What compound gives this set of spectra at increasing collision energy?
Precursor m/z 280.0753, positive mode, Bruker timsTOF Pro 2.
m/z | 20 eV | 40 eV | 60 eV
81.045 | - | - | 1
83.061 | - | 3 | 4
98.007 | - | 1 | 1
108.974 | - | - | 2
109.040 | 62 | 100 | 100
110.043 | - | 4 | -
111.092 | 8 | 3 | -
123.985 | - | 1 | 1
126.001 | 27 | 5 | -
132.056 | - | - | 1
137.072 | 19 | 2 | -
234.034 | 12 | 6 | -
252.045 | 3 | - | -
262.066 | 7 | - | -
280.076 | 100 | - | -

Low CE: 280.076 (C12H14N3O3S+) most intense. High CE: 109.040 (C5H5N2O+) most intense.
adduct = [M+H]+
fragments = 234.034 C10H8N3O2S+, 137.072 C7H9N2O+, 126.001 C5H4NOS+, 109.040 C5H5N2O+
formula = C12H13N3O3S
smiles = Cc1cc(C(=O)Nc2cc(C(=O)O)cs2)n(CC)n1
